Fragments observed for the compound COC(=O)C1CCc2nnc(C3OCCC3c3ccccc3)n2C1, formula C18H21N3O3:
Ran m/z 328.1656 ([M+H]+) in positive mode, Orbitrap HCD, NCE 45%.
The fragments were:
91.0542 94 C7H7+
105.0335 16
117.0699 17 C9H9+
119.0491 8 C8H7O+
122.0712 18 C6H8N3+
129.0698 13 C10H9+
136.0871 12 C7H10N3+
137.0948 11 C7H11N3+
147.0805 35 C10H11O+
150.0663 19 C7H8N3O+
182.0926 100 C8H12N3O2+
195.1004 13
222.1241 15 C11H16N3O2+
298.1556 54 C17H20N3O2+
310.1555 32 C18H20N3O2+
328.1660 42 C18H22N3O3+
